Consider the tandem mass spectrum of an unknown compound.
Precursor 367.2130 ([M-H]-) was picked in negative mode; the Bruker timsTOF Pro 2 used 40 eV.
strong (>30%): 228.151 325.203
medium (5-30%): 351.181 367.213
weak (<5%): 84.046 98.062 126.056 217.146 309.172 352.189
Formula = C21H28N4O2
Groups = amide; benzene ring; pyrrolidine; pyrazole
Smiles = CC(=O)N1CCC(C(=O)Nc2cc(C(C)(C)C)nn2-c2cccc(C)c2)C1
Name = 1-acetyl-N-[3-tert-butyl-1-(3-methylphenyl)-1H-pyrazol-5-yl]pyrrolidine-3-carboxamide
